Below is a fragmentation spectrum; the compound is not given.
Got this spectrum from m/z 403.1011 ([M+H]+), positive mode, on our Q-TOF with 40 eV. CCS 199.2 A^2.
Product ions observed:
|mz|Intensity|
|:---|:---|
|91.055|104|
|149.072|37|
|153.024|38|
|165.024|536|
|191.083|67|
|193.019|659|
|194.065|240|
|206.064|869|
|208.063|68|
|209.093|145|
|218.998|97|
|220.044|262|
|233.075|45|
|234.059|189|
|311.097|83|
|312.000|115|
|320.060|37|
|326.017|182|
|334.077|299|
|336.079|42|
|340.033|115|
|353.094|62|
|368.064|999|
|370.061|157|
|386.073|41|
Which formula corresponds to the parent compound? C17H18N6O2S2. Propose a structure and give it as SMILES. CC1CCc2c(sc(NC(=O)CSc3ncnc4[nH]cnc34)c2C(N)=O)C1. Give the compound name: 6-methyl-2-[2-(9H-purin-6-ylsulfanyl)acetamido]-4,5,6,7-tetrahydro-1-benzothiophene-3-carboxamide.
